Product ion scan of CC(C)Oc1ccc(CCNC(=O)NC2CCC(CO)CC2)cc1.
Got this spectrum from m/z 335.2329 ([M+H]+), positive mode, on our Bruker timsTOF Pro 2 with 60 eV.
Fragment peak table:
[
67.055 3 [C5H7+]
77.039 56 [C6H5+]
91.055 42 [C7H7+]
93.071 34 [C7H9+]
95.086 7 [C7H11+]
103.055 59 [C8H7+]
121.065 100 [C8H9O+]
]
